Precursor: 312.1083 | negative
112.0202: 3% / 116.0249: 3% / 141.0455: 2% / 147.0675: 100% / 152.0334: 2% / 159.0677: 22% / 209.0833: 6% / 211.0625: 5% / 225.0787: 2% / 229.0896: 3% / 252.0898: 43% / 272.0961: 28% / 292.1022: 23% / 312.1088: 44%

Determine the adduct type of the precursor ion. [M-H]-. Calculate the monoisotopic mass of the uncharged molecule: 313.1150. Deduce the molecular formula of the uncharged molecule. C13H14F3N5O. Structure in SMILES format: Cc1nnc(N2CC(C(N)=O)C(C(F)(F)F)C2)c(C#N)c1C. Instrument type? Bruker timsTOF Pro 2. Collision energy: stepped 20/40/60 eV. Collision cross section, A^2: 163.5.
